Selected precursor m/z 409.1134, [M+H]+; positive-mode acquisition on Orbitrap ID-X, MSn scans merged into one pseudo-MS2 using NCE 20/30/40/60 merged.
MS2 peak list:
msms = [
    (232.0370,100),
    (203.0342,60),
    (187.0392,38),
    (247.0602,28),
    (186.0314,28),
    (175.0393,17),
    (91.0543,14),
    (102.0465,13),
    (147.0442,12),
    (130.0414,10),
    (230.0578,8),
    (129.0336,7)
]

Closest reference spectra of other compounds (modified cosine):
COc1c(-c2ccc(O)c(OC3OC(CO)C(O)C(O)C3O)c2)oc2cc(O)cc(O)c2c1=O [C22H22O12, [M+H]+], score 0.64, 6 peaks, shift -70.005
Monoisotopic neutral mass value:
408.1056
Possible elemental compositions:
C19H11F3N8 (+0.6 ppm), C19H20O10 (+1.2 ppm), C14H27Cl2FN2O4S (+2.1 ppm); 112 CHNOPSFCl formulas within 5 ppm
Chemical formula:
C19H20O10
Which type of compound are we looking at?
Organoheterocyclic compounds > Benzopyrans > 1-benzopyrans
State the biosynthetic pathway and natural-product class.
Polyketides / Chromanes
Identified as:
Khelloside
Proposed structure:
COc1c2ccoc2cc2oc(COC3OC(CO)C(O)C(O)C3O)cc(=O)c12
Usual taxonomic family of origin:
Apiaceae
